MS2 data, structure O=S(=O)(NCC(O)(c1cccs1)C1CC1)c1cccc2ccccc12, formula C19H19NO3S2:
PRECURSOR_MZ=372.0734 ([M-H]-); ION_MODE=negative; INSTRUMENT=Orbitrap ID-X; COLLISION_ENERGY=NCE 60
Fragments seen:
{56.9801=4; 63.9621=18; 64.9699=50; 82.9958=100; 142.0659=47; 143.0499=19; 191.0168=55; 206.0276=15}
